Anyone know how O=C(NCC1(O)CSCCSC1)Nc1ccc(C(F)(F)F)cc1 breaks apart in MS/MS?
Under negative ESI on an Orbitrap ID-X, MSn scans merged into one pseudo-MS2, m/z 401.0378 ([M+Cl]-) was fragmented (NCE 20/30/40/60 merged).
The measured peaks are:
MAJOR (>30%) | 41.9984 [CNO-]	204.0155 [C7H10NO2S2-]
MODERATE (5-30%) | 58.9960 [C2H3S-]	160.0260 [C6H10NS2-]	160.0378 [C7H5F3N-]	365.0602 [C14H16F3N2O2S2-]
MINOR (<5%) | 100.0223 [C4H6NS-]	401.0367
